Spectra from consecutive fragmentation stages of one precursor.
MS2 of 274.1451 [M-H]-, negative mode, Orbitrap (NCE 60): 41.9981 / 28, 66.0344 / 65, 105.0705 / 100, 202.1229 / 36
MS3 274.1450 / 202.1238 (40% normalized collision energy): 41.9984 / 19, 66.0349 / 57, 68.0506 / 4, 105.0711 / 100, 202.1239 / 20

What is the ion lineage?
C16H20NO3-, minus C3H4O2 gives C13H16NO-
Identify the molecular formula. C16H21NO3
Structure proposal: Cc1ccc(C(=O)N(CCC(=O)O)CC2CC2)cc1C
